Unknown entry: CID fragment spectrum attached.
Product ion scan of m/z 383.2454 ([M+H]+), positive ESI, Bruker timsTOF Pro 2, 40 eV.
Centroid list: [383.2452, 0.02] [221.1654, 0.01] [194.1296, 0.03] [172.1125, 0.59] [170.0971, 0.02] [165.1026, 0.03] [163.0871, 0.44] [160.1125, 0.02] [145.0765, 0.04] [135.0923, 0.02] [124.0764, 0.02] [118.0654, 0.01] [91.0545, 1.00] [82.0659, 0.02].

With [M+H]+ as the ion type, we get M = 383.2454 - 1.0073 = 382.2381.
At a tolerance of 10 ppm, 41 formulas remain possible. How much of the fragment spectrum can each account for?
C19H31FN4O3 +0.3 ppm, 98%
C20H35N2O3P -1.1 ppm, 97%
C22H30N4O2 +3.3 ppm, 99%
C19H34N4O2S -5.6 ppm, 98%
C15H27FN10O +7.3 ppm, 99%
Rather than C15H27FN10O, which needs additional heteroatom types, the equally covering C22H30N4O2 is selected (+3.3 ppm, RDBE 10).
Given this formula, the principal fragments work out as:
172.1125 C12H14N+, loss of C10H17N3O2
163.0871 C9H11N2O+, loss of C13H20N2O
145.0765 C9H9N2+, loss of C13H22N2O2
91.0545 C7H7+, loss of C15H24N4O2; benzyl/tropylium
Which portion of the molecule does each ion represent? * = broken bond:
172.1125 *CC1(*)CCN(Cc2ccccc2)C1
163.0871 *C(=O)c1cnc(C)nc1C(C)C
91.0545 *Cc1ccccc1
It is N-[(1-benzyl-3-hydroxypyrrolidin-3-yl)methyl]-N,2-dimethyl-4-(propan-2-yl)pyrimidine-5-carboxamide, C22H30N4O2; SMILES string Cc1ncc(C(=O)N(C)CC2(O)CCN(Cc3ccccc3)C2)c(C(C)C)n1.
